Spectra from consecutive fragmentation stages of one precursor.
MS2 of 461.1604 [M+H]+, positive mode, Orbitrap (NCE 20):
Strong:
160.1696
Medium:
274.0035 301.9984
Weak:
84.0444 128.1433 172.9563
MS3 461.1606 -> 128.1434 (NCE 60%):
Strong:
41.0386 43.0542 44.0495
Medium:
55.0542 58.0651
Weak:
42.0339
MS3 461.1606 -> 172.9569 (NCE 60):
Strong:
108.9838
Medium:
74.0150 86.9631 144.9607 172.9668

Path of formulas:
C21H31Cl2N2O5+ -(C13H13Cl2NO5)-> C8H18N+
formula: C21H30Cl2N2O5
class: Amino acids, peptides, and analogues
smiles: CCCCCN(CCCOC)C(=O)C(CCC(=O)O)NC(=O)c1ccc(Cl)c(Cl)c1
name: Loxiglumide
